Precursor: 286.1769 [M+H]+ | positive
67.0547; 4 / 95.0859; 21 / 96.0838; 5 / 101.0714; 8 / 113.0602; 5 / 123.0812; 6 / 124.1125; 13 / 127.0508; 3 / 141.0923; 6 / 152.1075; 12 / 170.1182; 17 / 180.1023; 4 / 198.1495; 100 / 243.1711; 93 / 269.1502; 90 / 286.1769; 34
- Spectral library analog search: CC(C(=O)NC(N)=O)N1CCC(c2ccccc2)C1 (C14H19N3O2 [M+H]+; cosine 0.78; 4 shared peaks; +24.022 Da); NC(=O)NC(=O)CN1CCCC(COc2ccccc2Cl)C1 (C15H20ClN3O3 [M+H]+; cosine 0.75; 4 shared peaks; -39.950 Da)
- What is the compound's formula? C13H23N3O4
- Major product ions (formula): 269.1502 C13H21N2O4+, 243.1711 C12H23N2O3+, 198.1495 C11H20NO2+, 170.1182 C9H16NO2+, 152.1075 C9H14NO+, 124.1125 C8H14N+, 101.0714 C4H9N2O+, 95.0859 C7H11+
- Molecular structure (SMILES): CCOC(=O)C1CCC(C)N(CC(=O)NC(N)=O)C1C
- Instrument: Bruker timsTOF Pro 2
- CE: stepped 20/40/60 eV
- CCS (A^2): 165.4
